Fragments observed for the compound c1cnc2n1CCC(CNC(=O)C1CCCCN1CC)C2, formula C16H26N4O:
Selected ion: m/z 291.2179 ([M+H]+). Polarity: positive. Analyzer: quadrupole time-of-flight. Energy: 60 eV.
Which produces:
strong (>30%): 84.0810 112.1127
medium (5-30%): 121.0764 135.0924
weak (<5%): 81.0447 110.0967
Collision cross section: 169.3
